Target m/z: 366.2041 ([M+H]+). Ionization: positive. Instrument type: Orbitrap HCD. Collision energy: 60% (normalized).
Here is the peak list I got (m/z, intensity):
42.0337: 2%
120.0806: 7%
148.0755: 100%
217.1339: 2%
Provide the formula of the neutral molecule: C19H23N7O. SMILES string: Cc1cc(N2CCN(C(=O)c3ccc(N(C)C)cc3)CC2)nc2nncn12. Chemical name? N,N-DIMETHYL-4-(4-{5-METHYL-[1,2,4]TRIAZOLO[4,3-A]PYRIMIDIN-7-YL}PIPERAZINE-1-CARBONYL)ANILINE.
